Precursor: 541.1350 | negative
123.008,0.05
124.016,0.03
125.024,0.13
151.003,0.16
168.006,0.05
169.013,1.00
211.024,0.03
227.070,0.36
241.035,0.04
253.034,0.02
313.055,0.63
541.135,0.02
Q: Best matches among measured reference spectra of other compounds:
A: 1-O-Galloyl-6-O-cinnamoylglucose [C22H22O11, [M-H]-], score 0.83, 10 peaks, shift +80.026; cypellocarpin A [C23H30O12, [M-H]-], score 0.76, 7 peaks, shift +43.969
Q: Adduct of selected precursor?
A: [M-H]-
Q: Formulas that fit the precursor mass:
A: C27H26O12 (-0.3 ppm), C30H27N2O4PS (-1.2 ppm), C15H30Cl2F2N8O5S (+3.3 ppm), C21H36Cl2F3O4PS (+4.0 ppm); 332 CHNOPSFCl formulas within 5 ppm
Q: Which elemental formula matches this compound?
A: C27H26O12
Q: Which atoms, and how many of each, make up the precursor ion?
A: C27H25O12-
Q: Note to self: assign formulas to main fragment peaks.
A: 313.055 C13H13O9-, 241.035 C10H9O7-, 227.070 C14H11O3-, 169.013 C7H5O5-, 168.006 C7H4O5-, 151.003 C7H3O4-, 125.024 C6H5O3-, 123.008 C6H3O3-
Q: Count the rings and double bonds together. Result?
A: 15
Q: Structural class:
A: Stilbenes
Q: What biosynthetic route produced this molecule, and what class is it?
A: Shikimates and Phenylpropanoids; Stilbenoids; Monomeric stilbenes
Q: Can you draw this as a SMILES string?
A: c1cc(OC2OC(COC(=O)c3cc(O)c(O)c(O)c3)C(O)C(O)C2O)ccc1C=Cc1cc(O)cc(O)c1
Q: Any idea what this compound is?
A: Resveratrol 4'-(6-galloylglucoside)
Q: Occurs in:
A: Rheum palmatum, Rheum officinale
Q: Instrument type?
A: Orbitrap ID-X
Q: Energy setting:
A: NCE 45%
